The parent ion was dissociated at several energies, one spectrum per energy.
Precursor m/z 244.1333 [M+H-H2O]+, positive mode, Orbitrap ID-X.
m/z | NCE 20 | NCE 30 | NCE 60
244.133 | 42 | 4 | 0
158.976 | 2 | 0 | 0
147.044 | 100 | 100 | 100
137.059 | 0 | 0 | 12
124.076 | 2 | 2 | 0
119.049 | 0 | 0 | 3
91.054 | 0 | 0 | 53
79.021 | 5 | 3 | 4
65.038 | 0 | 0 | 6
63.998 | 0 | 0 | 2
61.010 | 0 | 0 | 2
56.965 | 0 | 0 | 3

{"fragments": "147.044 C9H7O2+, 91.054 C7H7+", "formula": "C15H19NO3", "smiles": "CC1(O)CCCN(C(=O)c2ccc3c(c2)CCO3)C1"}
